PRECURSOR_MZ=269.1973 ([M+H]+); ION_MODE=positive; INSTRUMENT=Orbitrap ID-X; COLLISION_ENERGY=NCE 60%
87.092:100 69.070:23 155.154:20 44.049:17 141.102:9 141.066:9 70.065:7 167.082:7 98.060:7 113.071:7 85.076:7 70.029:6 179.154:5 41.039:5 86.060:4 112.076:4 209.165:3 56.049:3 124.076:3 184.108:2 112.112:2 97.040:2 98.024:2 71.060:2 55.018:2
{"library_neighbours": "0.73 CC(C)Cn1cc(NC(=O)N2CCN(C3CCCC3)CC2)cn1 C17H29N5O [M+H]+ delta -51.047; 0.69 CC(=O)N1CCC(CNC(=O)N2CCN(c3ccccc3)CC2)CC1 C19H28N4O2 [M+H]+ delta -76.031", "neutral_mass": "268.1899", "formula": "C13H24N4O2", "fragments": "155.154 C9H19N2+; 141.102 C7H13N2O+; 87.092 C4H11N2+; 69.070 C5H9+; 44.049 C2H6N+", "smiles": "NC(=O)NCCC(=O)N1CCN(C2CCCC2)CC1"}
